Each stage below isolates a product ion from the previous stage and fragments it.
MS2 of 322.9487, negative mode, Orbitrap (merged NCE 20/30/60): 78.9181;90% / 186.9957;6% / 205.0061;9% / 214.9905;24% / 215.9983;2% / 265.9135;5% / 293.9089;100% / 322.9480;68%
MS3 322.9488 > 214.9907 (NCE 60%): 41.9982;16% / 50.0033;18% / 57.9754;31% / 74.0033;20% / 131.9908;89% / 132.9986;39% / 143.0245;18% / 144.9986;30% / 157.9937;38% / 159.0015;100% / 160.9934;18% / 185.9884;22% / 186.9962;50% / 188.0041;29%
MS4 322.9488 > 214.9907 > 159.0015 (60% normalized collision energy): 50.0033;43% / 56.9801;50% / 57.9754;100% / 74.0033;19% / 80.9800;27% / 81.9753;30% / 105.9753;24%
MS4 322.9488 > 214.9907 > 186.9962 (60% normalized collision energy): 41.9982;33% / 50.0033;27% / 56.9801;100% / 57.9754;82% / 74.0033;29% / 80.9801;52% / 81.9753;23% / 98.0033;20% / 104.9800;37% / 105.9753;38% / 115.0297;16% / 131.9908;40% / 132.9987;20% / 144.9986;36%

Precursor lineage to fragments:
C12H8BrN2O2S- -(C2H5Br)-> C10H3N2O2S- -(C2O2)-> C8H3N2S-
C12H8BrN2O2S- -(C2H5Br)-> C10H3N2O2S- -(CO)-> C9H3N2OS-
1. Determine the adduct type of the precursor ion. [M-H]-
2. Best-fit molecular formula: C12H9BrN2O2S
3. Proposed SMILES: CCOc1c(Br)ccc2c1sc1nc[nH]c(=O)c12
